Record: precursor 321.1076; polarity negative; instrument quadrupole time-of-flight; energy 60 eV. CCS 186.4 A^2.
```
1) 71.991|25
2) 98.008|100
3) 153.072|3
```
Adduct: [M-H]-
Formula: C19H18N2OS
Smiles: Cc1nscc1C(=O)NC(C)c1ccc(-c2ccccc2)cc1
Name: N-(1-{[1,1'-biphenyl]-4-yl}ethyl)-3-methyl-1,2-thiazole-4-carboxamide
